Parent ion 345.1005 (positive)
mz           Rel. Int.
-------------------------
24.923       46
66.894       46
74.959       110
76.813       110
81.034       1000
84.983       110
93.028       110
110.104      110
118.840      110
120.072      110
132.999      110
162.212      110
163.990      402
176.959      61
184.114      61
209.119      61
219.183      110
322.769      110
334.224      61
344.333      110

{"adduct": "[M+H]+", "formula": "C18H17ClN2O3", "fragments": "163.990 C8H3ClNO+; 81.034 C5H5O+", "smiles": "N#Cc1ccc(C(=O)N(Cc2ccco2)CC2CCCO2)cc1Cl", "instrument": "Bruker timsTOF Pro 2", "collision_energy": "stepped 20/40/60 eV", "ccs": "248.5"}
